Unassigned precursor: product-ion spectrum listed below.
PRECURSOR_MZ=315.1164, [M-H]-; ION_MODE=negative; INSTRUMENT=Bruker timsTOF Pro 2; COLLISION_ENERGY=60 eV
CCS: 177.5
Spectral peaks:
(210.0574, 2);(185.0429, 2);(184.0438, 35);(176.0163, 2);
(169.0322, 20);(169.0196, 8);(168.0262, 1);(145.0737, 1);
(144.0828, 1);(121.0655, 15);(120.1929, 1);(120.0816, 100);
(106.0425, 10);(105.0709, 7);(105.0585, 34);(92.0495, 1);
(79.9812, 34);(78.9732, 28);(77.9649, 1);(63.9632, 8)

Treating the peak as [M-H]- leaves a neutral of 315.1164 + 1.0073 = 316.1237 Da.
We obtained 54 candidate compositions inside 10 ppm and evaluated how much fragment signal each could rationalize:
C17H20N2O2S -2.8 ppm, 95%
C8H22FN6O2PS -3.1 ppm, 97%
C17H17FN2O3 +4.3 ppm, 73%
C14H21FN2O3S -6.4 ppm, 96%
C12H15F3N6O -7.2 ppm, 74%
Candidate C17H20N2O2S preferred (-2.8 ppm, RDBE 9); candidates such as C8H22FN6O2PS achieve the same coverage only with more heteroatom kinds.
Going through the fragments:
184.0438 C8H10NO2S-, loss of C9H9N
120.0816 C8H10N-, loss of C9H9NO2S
105.0585 C7H7N-, loss of C10H12NO2S
79.9812 H2NO2S-, loss of C17H17N
78.9732 HNO2S-, loss of C17H18N
Bond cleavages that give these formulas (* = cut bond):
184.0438 *NS(=O)(=O)c1cccc(CC)c1
120.0816 *CCc1ncccc1C*
79.9812 *NS(*)(=O)=O
78.9732 *NS(*)(=O)=O
Identification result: 3-ethyl-N-(5,6,7,8-tetrahydroquinolin-6-yl)benzene-1-sulfonamide (C17H20N2O2S) with SMILES CCc1cccc(S(=O)(=O)NC2CCc3ncccc3C2)c1.
